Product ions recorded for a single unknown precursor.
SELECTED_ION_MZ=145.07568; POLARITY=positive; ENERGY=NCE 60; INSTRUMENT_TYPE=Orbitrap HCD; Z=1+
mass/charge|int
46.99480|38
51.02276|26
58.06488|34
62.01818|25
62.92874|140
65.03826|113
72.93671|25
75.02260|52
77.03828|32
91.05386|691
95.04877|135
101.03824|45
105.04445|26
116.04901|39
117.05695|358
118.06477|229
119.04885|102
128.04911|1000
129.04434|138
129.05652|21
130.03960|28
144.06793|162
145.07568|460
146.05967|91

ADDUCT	[M+H-2H2O]+
FORMULA	C9H12N2O2
SMILES	O=C(O)c1cn(CC)nc1C1CC1
